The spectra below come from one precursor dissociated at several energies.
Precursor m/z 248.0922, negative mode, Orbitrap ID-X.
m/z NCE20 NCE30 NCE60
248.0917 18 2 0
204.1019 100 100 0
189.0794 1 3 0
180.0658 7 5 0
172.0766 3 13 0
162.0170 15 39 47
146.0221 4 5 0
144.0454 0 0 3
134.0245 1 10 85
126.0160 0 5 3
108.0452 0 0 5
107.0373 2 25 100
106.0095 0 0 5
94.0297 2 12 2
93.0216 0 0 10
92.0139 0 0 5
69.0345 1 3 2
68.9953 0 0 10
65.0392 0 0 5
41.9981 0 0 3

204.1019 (C12H14NO2-) rules the low-energy spectrum, and 107.0373 (C6H5NO-) rules the high-energy one.
adduct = [M-H]-
fragments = 204.1019 C12H14NO2-, 172.0766 C11H10NO-, 134.0245 C7H4NO2-, 107.0373 C6H5NO-, 94.0297 C5H4NO-
formula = C13H15NO4
smiles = COc1ccccc1N1CC(C(=O)O)CCC1=O
